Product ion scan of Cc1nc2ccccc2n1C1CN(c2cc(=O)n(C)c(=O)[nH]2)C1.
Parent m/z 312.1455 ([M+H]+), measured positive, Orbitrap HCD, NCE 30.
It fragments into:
55.0178|15%,
80.0493|8%,
123.0551|20%,
133.0759|13% C8H9N2+,
152.0454|5% C6H6N3O2+,
159.0915|58% C10H11N2+,
180.0767|100% C8H10N3O2+,
312.1456|45% C16H18N5O2+
